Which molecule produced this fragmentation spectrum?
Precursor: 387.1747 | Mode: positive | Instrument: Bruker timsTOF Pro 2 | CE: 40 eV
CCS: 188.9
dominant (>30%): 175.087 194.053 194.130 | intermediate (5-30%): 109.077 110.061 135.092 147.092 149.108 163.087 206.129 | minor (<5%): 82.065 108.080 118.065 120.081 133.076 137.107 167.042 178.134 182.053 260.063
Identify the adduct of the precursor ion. [M+H]+
Monoisotopic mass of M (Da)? 386.1667
Proposed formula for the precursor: C19H21F2N6O+
Assign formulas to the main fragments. 206.129 C11H16N3O+; 194.130 C10H16N3O+; 194.053 C9H6F2N3+; 175.087 C10H11N2O+; 149.108 C9H13N2+; 147.092 C9H11N2+; 135.092 C8H11N2+; 110.061 C6H8NO+
Deduce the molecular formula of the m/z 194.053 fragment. C9H6F2N3+
Mass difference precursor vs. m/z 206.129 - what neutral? C8H5F2N3
Which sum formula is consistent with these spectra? C19H20F2N6O
Translate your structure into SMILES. Cc1c(C2C(CNc3ncnc4cc(F)c(F)cc34)CC(=O)N2C)cnn1C
